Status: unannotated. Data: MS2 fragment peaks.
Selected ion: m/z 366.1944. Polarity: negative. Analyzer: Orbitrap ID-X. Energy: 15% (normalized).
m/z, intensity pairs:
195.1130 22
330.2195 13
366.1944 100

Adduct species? [M+Cl]-. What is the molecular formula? C19H29N3O2. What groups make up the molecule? amide, tertiary amine, benzene ring, pyrrolidine. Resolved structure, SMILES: C(CNC(=O)CCC(=O)Nc1ccc(C(C)C)cc1)N1CCCC1.
